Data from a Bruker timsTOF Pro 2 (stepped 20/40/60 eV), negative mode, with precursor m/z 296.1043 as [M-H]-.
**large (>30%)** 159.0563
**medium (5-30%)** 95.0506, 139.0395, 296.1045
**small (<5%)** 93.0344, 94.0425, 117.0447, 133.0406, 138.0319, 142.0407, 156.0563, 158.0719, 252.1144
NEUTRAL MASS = 297.1113
CANDIDATE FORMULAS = C16H15N3O3 (+0.8 ppm), C10H21Cl2N5O (-2.5 ppm), C13H19ClF3NO (+2.9 ppm), C14H20NO4P (-4.8 ppm), C9H20FN5OS2 (+7.6 ppm); 33 CHNOPSFCl formulas within 10 ppm
FORMULA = C16H15N3O3
PRECURSOR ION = C16H14N3O3-
FRAGMENTS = 158.0719 C9H8N3-, 156.0563 C9H6N3-, 142.0407 C8H4N3-, 95.0506 C6H7O-
SMILES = Cc1cc(-c2nc(-c3ccccc3NC(C)=O)no2)c(C)o1
NAME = N-{2-[5-(2,5-dimethylfuran-3-yl)-1,2,4-oxadiazol-3-yl]phenyl}acetamide
